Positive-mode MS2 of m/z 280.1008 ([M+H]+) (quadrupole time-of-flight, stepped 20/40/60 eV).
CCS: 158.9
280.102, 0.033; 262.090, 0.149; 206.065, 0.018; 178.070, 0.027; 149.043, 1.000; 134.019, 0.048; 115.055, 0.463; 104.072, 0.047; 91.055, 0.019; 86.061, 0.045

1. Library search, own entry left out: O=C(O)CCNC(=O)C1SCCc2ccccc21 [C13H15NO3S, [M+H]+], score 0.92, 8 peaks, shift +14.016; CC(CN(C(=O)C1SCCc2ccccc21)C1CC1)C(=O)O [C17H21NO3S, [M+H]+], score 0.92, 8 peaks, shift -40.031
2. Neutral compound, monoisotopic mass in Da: 279.0929
3. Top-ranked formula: C14H17NO3S
4. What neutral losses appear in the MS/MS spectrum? H2O (water) to 262.090
5. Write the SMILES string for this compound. CC(CNC(=O)C1SCCc2ccccc21)C(=O)O
